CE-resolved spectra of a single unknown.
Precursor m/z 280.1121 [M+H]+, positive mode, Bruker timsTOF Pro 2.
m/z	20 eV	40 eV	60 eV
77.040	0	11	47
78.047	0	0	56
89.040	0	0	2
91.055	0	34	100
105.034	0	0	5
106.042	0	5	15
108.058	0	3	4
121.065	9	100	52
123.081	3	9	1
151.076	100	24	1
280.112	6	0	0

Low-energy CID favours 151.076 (C9H11O2+), whereas high-energy CID favours 91.055 (C7H7+).
FRAGMENTS	151.076 C9H11O2+, 121.065 C8H9O+, 91.055 C7H7+, 78.047 C6H6+, 77.040 C6H5+
FORMULA	C13H17N3O2S
SMILES	n1nc(NCc2cc(OC)ccc2OC)sc1CC
NAME	N-[(2,5-dimethoxyphenyl)methyl]-5-ethyl-1,3,4-thiadiazol-2-amine
